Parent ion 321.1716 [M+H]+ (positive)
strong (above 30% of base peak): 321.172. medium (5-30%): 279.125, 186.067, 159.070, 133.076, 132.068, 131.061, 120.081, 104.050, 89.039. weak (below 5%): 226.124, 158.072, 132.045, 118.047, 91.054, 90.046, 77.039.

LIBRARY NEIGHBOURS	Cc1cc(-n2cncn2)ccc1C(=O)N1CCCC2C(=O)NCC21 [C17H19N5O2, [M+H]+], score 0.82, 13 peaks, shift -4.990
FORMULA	C19H20N4O
PRECURSOR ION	C19H21N4O+
FRAGMENTS	279.125 C16H15N4O+, 186.067 C10H8N3O+, 104.050 C7H6N+
NAME	3-methyl-N-[4-(propan-2-yl)phenyl]-4-(1H-1,2,4-triazol-1-yl)benzamide
SMILES	Cc1cc(C(=O)Nc2ccc(C(C)C)cc2)ccc1-n1cncn1
INSTRUMENT	Bruker timsTOF Pro 2
COLLISION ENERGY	20/40/60 eV combined
CCS	197.7
